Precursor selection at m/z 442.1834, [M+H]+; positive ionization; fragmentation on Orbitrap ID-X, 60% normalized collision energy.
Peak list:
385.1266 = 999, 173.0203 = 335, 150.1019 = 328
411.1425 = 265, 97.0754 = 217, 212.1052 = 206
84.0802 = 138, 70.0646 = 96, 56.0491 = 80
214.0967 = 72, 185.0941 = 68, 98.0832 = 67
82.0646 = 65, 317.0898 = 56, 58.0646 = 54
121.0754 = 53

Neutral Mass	441.1776
Candidate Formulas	C28H27NO2S (-0.3 ppm), C18H32ClNO9 (-1.0 ppm), C23H28ClN5S (+1.7 ppm), C23H22F3N5O (-3.4 ppm); 77 CHNOPSFCl formulas within 5 ppm
Formula	C23H22F3N5O
Smiles	C1CN(C)CCN1c1ccc(-c2cccc(NC(=O)c3ccc(C(F)(F)F)cc3)c2)nn1
